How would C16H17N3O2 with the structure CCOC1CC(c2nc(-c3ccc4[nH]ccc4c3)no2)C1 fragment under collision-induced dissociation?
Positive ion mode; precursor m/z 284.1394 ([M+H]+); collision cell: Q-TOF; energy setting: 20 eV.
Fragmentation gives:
-----
71.0495 : 39 "C4H7O+"
81.0341 : 36 "C5H5O+"
85.0650 : 112 "C5H9O+"
99.0443 : 999
127.0760 : 202
158.0713 : 291 "C9H8N3+"
165.1028 : 480
184.0513 : 127 "C10H6N3O+"
210.1026 : 33 "C13H12N3+"
238.0978 : 119 "C14H12N3O+"
284.1401 : 113 "C16H18N3O2+"
-----
CCS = 165.0
